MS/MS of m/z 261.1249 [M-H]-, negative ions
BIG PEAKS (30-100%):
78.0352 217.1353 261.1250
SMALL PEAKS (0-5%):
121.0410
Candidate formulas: C14H18N2O3 (+1.7 ppm), C8H19N6O2P (+5.6 ppm), C12H15FN6 (-7.8 ppm), C14H21ClF2 (+8.4 ppm); 13 CHNOPSFCl formulas within 10 ppm. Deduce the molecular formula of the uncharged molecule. C14H18N2O3. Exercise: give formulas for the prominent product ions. 217.1353 C13H17N2O-, 78.0352 C5H4N-. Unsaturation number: 7. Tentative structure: C1CCN(C(=O)c2ccncc2)C(CCC(=O)O)C1. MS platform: Bruker timsTOF Pro 2. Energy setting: 20/40/60 eV combined. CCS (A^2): 163.1.
